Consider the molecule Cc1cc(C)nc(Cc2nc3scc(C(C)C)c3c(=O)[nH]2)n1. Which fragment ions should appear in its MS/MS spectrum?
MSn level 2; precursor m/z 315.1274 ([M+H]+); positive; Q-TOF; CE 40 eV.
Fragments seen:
HIGH, >30%: 121.0765 [C7H9N2+] / 148.0874 / 149.0714 / 150.0376 / 168.0481 / 298.1023 [C16H16N3OS+] / 299.0972 [C15H15N4OS+] / 300.1039 [C15H16N4OS+] / 315.1281 [C16H19N4OS+]
MID, 5-30%: 81.0454 / 117.0577 / 140.0535 / 153.0247 / 273.0810 [C13H13N4OS+] / 285.0813 [C14H13N4OS+] / 297.1175 [C16H17N4S+]
Ion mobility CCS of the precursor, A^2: 175.2
